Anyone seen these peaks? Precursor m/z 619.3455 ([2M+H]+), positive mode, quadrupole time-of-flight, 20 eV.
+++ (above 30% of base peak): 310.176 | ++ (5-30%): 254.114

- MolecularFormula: C15H23N3O4
- What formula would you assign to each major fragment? 310.176 C15H24N3O4+, 254.114 C11H16N3O4+
- Calc. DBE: 6
- Report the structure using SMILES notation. CCc1c(C(=O)N2CCOC(C(=O)O)C2)cnn1C(C)(C)C
- Can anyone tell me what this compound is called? 4-(1-tert-butyl-5-ethyl-1H-pyrazole-4-carbonyl)morpholine-2-carboxylic acid
